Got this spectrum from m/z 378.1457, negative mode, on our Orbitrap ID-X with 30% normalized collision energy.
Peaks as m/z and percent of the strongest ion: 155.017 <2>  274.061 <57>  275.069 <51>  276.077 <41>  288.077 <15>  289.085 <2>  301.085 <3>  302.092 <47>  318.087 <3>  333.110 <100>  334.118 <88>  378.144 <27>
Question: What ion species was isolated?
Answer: [M-H]-
Question: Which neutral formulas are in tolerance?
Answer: C21H21N3O4 (-0.6 ppm), C11H25ClF3N7S (-0.8 ppm), C16H24F3N3O2S (-3.0 ppm), C22H17N7 (-4.1 ppm); 45 CHNOPSFCl formulas within 5 ppm
Question: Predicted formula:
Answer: C21H21N3O4
Question: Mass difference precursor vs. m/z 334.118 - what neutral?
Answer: C2H4O
Question: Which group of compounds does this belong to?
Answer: Benzodiazines
Question: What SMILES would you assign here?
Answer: C#Cc1cccc(Nc2ncnc3cc(OCCOC)c(OCCO)cc23)c1
